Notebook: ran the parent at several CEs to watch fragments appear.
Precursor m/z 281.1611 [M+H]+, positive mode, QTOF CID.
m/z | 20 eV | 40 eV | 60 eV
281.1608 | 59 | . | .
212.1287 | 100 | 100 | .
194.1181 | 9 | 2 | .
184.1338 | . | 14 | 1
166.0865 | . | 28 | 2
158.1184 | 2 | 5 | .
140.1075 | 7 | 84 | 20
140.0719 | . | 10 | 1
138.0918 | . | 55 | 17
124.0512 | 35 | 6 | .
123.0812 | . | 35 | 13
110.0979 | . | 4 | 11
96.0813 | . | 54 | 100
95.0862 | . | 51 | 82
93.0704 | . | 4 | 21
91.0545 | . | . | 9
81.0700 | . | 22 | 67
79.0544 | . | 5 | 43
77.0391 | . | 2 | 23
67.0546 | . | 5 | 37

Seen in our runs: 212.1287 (C11H18NO3+) tops the low-energy scan, 96.0813 (C6H10N+) tops the high-energy scan.
Annotated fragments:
212.1287 C11H18NO3+; 184.1338 C10H18NO2+; 166.0865 C9H12NO2+; 140.1075 C8H14NO+; 138.0918 C8H12NO+; 124.0512 C5H6N3O+; 123.0812 C8H11O+; 110.0979 C7H12N+
Write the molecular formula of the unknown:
C13H20N4O3
Propose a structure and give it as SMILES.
O=C(O)CCC1CCCN(C(=O)CCn2cncn2)C1
